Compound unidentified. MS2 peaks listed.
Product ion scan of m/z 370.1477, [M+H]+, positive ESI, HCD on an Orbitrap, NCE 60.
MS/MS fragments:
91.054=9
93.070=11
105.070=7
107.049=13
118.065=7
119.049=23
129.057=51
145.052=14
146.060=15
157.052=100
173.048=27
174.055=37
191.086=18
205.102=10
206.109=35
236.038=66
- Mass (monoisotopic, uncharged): 369.1399
- State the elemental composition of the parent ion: C21H24NO3S+
- Formula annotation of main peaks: 236.038 C11H10NO3S+; 206.109 C16H14+; 191.086 C15H11+
- Deduce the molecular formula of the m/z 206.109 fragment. C16H14+
- For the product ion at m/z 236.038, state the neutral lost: C10H14
- Molecular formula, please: C21H23NO3S
- Double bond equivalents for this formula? 11
- Chemical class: Stilbenes
- Substructures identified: lactam; sulfone; benzene ring
- 2D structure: O=S(C)(=O)c1ccc(C2=C(c3ccc(C)cc3)C(=O)N(CCC)C2)cc1
- State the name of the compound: Imrecoxib
